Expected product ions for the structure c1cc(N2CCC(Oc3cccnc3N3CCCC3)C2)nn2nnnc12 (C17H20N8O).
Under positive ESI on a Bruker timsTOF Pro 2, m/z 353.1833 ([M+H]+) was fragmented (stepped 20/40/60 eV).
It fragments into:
79.0550[9]; 106.0658[36] <C7H8N+>; 123.0565[23] <C6H7N2O+>; 132.0686[22] <C8H8N2+>; 133.0764[100] <C8H9N2+>; 161.0813[19]; 162.0885[15]; 163.0887[26] <C9H11N2O+>; 165.1027[46] <C9H13N2O+>; 228.1139[10]; 353.1842[25] <C17H21N8O+>
CCS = 172.9
